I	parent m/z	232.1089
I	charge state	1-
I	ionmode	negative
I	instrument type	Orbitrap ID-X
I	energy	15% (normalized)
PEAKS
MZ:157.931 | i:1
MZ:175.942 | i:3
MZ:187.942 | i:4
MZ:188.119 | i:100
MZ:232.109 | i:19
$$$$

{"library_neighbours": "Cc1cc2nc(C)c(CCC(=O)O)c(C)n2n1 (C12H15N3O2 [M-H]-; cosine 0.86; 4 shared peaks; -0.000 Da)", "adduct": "[M-H]-", "candidate_formulas": "C12H15N3O2 (-1.1 ppm), C7H16ClN7 (+2.6 ppm), C7H15F4N3O (+4.5 ppm)", "formula": "C12H15N3O2", "fragments": "188.119 C11H14N3-", "smiles": "CCc1cc(C(=O)O)c2c(C)nn(CC)c2n1"}
